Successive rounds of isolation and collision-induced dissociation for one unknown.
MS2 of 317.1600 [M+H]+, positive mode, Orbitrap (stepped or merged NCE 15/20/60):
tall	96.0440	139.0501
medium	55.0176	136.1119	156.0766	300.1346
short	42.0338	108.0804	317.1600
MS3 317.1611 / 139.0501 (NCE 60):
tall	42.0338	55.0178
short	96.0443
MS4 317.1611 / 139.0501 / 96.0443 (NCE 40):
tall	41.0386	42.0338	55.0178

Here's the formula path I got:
C16H21N4O3+, minus C10H14N2O gives C6H7N2O2+, minus CHNO gives C5H6NO+
- Assigned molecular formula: C16H20N4O3
- Canonical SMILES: CCc1ccc(NC(=O)NCc2cn(C)c(=O)[nH]c2=O)cc1C
